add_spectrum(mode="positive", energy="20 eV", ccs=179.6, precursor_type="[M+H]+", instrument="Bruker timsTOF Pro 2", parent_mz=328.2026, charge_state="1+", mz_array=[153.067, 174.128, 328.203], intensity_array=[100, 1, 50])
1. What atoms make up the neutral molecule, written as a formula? C19H25N3O2
2. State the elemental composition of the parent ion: C19H26N3O2+
3. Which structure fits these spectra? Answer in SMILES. COCCn1ccc(C(=O)N2c3ccccc3CCC2C(C)C)n1
